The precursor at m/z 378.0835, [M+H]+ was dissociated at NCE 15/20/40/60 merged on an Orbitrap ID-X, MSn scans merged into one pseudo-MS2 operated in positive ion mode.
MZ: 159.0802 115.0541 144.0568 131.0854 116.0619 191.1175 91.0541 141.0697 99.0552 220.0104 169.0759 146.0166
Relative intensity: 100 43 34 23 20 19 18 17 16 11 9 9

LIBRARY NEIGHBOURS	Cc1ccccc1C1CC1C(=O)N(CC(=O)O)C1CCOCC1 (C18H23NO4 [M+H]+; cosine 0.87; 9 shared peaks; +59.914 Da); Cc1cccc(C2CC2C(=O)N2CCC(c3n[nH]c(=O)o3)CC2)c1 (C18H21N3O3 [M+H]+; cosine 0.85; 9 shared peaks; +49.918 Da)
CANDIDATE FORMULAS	C18H17ClFN3OS (-0.7 ppm), C11H16F5N5S2 (-1.3 ppm), C11H21Cl2N3O7 (+1.5 ppm), C14H18F2N3O3PS (-3.3 ppm); 72 CHNOPSFCl formulas within 5 ppm
FORMULA	C18H17ClFN3OS
FRAGMENTS	159.0802 C11H11O+; 131.0854 C10H11+; 115.0541 C9H7+
CLASS	Benzenoids > Benzene and substituted derivatives > Halobenzenes
SMILES	c1cc(NC(=S)NNC(=O)C2CC2c2ccc(C)cc2)cc(Cl)c1F
NAME	N-(3-chloro-4-fluorophenyl)-2-{[2-(4-methylphenyl)cyclopropyl]carbonyl}hydrazinecarbothioamide
